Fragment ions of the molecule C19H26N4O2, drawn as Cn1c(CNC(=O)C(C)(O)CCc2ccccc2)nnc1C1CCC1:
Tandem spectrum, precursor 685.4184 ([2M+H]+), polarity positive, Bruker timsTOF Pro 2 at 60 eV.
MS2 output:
#1 {91.0548, 4} <C7H7+>
#2 {98.0600, 3} <C5H8NO+>
#3 {122.0722, 3} <C6H8N3+>
#4 {139.0984, 3} <C6H11N4+>
#5 {150.1034, 21} <C8H12N3+>
#6 {167.1298, 100} <C8H15N4+>
#7 {193.1097, 5} <C9H13N4O+>
#8 {297.1712, 5} <C17H21N4O+>
#9 {315.1807, 7} <C17H23N4O2+>
#10 {325.2019, 24} <C19H25N4O+>
#11 {343.2131, 86} <C19H27N4O2+>
Collision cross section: 256.4
